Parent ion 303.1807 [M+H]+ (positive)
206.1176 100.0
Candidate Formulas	C11H23ClN8 (0.0 ppm), C11H22F4N4O (+1.5 ppm), C16H22N4O2 (-2.8 ppm), C8H24ClFN8O (-3.8 ppm); 8 CHNOPSFCl formulas within 5 ppm
Formula	C16H22N4O2
Fragments	206.1176 C12H16NO2+
Smiles	COc1cc2c(cc1OC)CN(Cc1nnc(C)n1C)CC2
Instrument	Orbitrap ID-X
Collision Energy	NCE 30%
